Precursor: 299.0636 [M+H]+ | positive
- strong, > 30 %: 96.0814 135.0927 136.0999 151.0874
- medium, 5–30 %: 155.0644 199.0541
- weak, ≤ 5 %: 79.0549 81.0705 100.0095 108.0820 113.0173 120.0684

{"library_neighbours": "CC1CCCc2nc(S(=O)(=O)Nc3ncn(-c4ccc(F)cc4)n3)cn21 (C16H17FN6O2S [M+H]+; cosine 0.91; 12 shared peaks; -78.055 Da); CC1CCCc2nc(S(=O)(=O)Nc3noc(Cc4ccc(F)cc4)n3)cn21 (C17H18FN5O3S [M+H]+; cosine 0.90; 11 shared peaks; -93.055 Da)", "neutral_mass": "298.0558", "formula": "C11H14N4O2S2", "fragments": "199.0541 C8H11N2O2S+, 155.0644 C7H11N2S+, 136.0999 C8H12N2+, 135.0927 C8H11N2+, 113.0173 C4H5N2S+", "smiles": "CC1CCCc2nc(S(=O)(=O)Nc3nccs3)cn21", "instrument": "Bruker timsTOF Pro 2", "collision_energy": "40 eV", "ccs": "167.7"}
